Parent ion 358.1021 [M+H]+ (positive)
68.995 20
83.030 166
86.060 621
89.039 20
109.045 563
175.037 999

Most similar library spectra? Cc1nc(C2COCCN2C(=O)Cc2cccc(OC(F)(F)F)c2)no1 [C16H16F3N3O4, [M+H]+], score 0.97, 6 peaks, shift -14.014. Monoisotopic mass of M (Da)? 357.0936. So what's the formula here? C15H14F3N3O4. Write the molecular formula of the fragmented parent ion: C15H15F3N3O4+. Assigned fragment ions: 175.037 C8H6F3O+, 86.060 C4H8NO+. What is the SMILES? C1(c2ncon2)COCCN1C(=O)Cc1cccc(OC(F)(F)F)c1. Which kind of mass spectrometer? Bruker timsTOF Pro 2. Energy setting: 60 eV. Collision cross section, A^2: 176.2.
